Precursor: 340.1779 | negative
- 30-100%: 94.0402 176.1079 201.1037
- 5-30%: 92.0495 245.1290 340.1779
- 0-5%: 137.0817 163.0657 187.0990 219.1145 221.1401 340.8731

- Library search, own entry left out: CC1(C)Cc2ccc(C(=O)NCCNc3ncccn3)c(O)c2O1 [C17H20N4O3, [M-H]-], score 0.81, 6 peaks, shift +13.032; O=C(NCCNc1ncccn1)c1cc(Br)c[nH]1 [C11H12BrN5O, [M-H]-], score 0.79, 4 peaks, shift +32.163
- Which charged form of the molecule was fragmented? [M-H]-
- What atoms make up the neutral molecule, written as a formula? C18H23N5O2
- Proposed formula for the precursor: C18H22N5O2-
- Assign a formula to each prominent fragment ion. 245.1290 C14H17N2O2-, 201.1037 C12H13N2O-, 176.1079 C11H14NO-, 94.0402 C4H4N3-, 92.0495 C6H6N-
- Candidate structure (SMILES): c1(C(=O)NCCNc2ncccn2)ccccc1NC(=O)C(C)(C)C
- What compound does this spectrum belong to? 2-(2,2-dimethylpropanamido)-N-{2-[(pyrimidin-2-yl)amino]ethyl}benzamide
- Instrument: Bruker timsTOF Pro 2
- Energy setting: 40 eV
- CCS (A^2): 211.0
